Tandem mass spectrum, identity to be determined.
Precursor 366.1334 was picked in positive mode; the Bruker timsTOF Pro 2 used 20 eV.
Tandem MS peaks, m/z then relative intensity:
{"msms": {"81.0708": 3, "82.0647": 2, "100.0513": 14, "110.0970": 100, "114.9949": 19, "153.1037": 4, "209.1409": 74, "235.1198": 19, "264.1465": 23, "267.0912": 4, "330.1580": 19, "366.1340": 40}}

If [M+H]+ is correct, the neutral compound is 366.1334 - 1.0073 = 365.1261 Da.
The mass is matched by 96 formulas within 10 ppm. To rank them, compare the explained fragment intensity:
C16H20ClN5O3 +1.8 ppm, 100%
C11H21Cl2N9O +4.1 ppm, 100%
C14H25ClN3O4P -2.7 ppm, 99%
C15H25Cl2N3O3 -3.2 ppm, 99%
Peak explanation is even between C16H20ClN5O3 and C11H21Cl2N9O. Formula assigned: C16H20ClN5O3 (+1.8 ppm, RDBE 9).
Candidate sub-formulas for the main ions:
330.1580 C16H20N5O3+, loss of hydrogen chloride (ClH)
264.1465 C12H18N5O2+, loss of C4H3ClO
209.1409 C10H17N4O+, loss of C6H4ClNO2
114.9949 C5H4ClO+, loss of C11H17N5O2
110.0970 C7H12N+, loss of C9H9ClN4O3
Structure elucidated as Cn1c(C2C(C3CC3)CCN2C(=O)NCc2ccc(Cl)o2)n[nH]c1=O; its formula is C16H20ClN5O3.
